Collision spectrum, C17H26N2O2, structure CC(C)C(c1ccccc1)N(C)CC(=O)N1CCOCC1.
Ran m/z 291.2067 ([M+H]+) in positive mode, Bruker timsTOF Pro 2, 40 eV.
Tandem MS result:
-----
(88.077, 5)
(91.055, 100)
(105.071, 7)
(133.102, 6)
(159.113, 2)
-----
CCS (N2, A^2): 171.3
